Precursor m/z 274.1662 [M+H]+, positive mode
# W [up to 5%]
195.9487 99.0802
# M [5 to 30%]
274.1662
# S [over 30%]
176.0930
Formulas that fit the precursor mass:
C14H19N5O (-0.1 ppm), C6H21ClFN9 (-1.2 ppm), C11H20FN5O2 (-4.3 ppm); 6 CHNOPSFCl formulas within 5 ppm
Based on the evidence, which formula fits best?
C14H19N5O
Major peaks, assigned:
176.0930 C8H10N5+; 99.0802 C6H11O+
Functional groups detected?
amide; pyrazole
Structure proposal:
Cc1ccc(-n2nccc2NC(=O)CC(C)(C)C)nn1
MS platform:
Orbitrap ID-X
Energy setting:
15% (normalized)
